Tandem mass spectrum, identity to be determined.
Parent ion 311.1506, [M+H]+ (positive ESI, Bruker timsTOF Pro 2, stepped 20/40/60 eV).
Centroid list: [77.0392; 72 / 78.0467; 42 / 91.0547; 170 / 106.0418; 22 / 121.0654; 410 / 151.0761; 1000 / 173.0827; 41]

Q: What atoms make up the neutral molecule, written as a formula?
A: C17H18N4O2
Q: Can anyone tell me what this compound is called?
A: N-[(2,4-dimethoxyphenyl)methyl]-N-methylpyrido[2,3-b]pyrazin-6-amine
Q: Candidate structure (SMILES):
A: COc1ccc(CN(C)c2ccc3nccnc3n2)c(OC)c1
